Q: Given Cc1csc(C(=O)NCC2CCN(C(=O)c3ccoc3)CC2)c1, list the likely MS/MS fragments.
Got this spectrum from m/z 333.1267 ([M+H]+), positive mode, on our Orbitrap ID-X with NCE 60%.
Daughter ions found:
Abundant (over 30%) | 95.012 [C5H3O2+],125.005 [C6H5OS+]
Less abundant (5 to 30%) | 98.096 [C6H12N+]
